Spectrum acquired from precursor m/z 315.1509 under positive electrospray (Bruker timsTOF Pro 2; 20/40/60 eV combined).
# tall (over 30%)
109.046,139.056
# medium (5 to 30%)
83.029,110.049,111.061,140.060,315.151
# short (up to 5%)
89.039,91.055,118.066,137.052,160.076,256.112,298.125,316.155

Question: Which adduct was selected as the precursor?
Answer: [M+H]+
Question: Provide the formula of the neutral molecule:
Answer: C18H19FN2O2
Question: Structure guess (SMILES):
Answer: COc1ccc(F)cc1CNCC1CC(=O)Nc2ccccc21
